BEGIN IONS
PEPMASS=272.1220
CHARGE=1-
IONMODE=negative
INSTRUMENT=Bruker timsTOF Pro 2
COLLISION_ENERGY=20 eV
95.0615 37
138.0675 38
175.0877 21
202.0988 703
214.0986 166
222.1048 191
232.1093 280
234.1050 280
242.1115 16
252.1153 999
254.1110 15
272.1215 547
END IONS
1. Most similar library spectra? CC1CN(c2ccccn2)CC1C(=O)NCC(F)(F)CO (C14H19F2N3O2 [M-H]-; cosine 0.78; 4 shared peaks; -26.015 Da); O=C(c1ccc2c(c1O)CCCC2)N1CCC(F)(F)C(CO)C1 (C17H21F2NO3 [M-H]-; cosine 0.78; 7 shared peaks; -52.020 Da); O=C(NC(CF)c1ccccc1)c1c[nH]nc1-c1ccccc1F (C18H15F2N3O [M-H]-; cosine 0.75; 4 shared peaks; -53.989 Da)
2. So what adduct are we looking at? [M-H]-
3. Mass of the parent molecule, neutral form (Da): 273.1289
4. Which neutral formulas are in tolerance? C12H17F2N3O2 (+1.4 ppm), C17H20ClN (+3.1 ppm), C14H24ClNS (-9.2 ppm); 14 CHNOPSFCl formulas within 10 ppm
5. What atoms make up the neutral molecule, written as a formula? C12H17F2N3O2
6. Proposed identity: [1-(3-ethyl-1H-pyrazole-5-carbonyl)-4,4-difluoropiperidin-3-yl]methanol
7. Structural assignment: OCC1CN(C(=O)c2cc(CC)n[nH]2)CCC1(F)F
